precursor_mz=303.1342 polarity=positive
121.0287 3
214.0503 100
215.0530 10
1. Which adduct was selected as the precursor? [M+H]+
2. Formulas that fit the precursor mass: C16H18N2O4 (+0.9 ppm), C11H19ClN6O2 (+3.7 ppm), C13H25ClF2OS (-4.5 ppm), C17H19FN2S (+5.4 ppm); 41 CHNOPSFCl formulas within 10 ppm
3. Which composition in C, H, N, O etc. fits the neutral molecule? C16H18N2O4
4. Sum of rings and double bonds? 9
5. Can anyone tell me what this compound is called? N-(4-{[(2S)-1-hydroxybutan-2-yl]carbamoyl}phenyl)furan-2-carboxamide
6. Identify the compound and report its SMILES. CCC(CO)NC(=O)c1ccc(NC(=O)c2ccco2)cc1
7. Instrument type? Bruker timsTOF Pro 2
8. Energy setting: 20 eV
9. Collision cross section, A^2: 174.8
